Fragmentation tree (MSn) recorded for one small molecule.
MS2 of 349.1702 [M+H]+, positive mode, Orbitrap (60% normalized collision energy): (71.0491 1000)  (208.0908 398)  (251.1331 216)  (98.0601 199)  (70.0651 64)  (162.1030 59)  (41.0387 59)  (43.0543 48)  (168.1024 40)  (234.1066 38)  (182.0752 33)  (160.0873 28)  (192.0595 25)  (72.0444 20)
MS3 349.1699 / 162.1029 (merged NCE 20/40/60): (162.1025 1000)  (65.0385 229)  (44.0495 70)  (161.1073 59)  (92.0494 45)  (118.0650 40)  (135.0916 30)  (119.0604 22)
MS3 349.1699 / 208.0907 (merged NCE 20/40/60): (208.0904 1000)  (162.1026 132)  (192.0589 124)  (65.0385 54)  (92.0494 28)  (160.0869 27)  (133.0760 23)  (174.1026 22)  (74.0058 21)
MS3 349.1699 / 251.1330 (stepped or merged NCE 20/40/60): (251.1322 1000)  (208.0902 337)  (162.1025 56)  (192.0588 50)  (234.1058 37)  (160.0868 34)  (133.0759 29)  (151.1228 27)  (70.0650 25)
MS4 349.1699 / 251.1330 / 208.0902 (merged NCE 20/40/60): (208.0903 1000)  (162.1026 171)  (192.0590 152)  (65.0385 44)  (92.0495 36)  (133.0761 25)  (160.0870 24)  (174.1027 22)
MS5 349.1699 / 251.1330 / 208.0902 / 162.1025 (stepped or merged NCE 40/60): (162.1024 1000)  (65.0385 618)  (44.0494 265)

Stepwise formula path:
C17H25N4O2S+, minus C8H13NO2S gives C9H12N3+
C17H25N4O2S+, minus C7H11NO2 gives C10H14N3S+
C17H25N4O2S+, minus C5H6O2 gives C12H19N4S+, minus C2H5N gives C10H14N3S+, minus CH2S gives C9H12N3+
FORMULA: C17H24N4O2S
SMILES: CSc1nc(C2CC2)cc(N2CCN(C(=O)C3CCCO3)CC2)n1
NAME: 4-cyclopropyl-2-(methylsulfanyl)-6-[4-(oxolane-2-carbonyl)piperazin-1-yl]pyrimidine
